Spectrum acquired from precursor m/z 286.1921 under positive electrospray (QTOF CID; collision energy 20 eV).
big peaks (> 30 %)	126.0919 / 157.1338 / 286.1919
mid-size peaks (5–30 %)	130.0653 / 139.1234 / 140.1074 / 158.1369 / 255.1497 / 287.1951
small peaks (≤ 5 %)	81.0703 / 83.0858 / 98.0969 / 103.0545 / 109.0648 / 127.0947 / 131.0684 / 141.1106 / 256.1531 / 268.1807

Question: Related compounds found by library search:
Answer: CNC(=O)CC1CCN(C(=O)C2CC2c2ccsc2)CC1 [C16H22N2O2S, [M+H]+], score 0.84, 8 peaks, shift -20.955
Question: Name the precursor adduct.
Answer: [M+H]+
Question: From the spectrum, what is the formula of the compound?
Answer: C17H23N3O
Question: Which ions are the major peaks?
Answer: 255.1497 C16H19N2O+; 157.1338 C8H17N2O+; 140.1074 C8H14NO+; 139.1234 C8H15N2+; 130.0653 C9H8N+; 126.0919 C7H12NO+; 98.0969 C6H12N+; 83.0858 C6H11+
Question: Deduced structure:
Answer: CNC(=O)C1CCCCC1NC(C)c1cccc(C#N)c1
Question: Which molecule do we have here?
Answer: 2-{[1-(3-cyanophenyl)ethyl]amino}-N-methylcyclohexane-1-carboxamide
